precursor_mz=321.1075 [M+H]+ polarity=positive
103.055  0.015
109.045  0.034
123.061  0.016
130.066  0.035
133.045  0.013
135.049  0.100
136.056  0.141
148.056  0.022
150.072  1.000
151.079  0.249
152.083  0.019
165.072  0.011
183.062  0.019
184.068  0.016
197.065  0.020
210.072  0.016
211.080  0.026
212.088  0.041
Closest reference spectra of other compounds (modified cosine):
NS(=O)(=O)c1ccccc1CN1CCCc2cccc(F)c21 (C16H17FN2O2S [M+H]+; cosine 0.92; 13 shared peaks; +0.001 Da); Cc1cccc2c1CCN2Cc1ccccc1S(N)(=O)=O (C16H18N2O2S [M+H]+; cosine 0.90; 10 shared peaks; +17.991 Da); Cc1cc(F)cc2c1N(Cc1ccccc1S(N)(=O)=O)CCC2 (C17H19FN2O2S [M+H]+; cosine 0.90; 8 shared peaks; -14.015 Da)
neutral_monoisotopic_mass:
320.0995
MolecularFormula:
C16H17FN2O2S
Major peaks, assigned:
212.088 C14H11FN+; 150.072 C9H9FN+; 136.056 C8H7FN+
Annotation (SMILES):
NS(=O)(=O)c1ccccc1CN1CCCc2cc(F)ccc21
Which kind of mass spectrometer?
Bruker timsTOF Pro 2
Collision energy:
60 eV
Collision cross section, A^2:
164.8
